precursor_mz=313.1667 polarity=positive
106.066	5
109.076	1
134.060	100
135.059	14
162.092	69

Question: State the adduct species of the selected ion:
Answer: [M+H]+
Question: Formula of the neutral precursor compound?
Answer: C17H20N4O2
Question: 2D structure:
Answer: Cc1ccc(NC(=O)NC2CCCOC2c2ccncc2)cn1
Question: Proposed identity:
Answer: 3-(6-methylpyridin-3-yl)-1-[(2R,3S)-2-(pyridin-4-yl)oxan-3-yl]urea
Question: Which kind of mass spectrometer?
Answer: Bruker timsTOF Pro 2
Question: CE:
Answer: 40 eV
Question: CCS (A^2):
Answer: 174.6
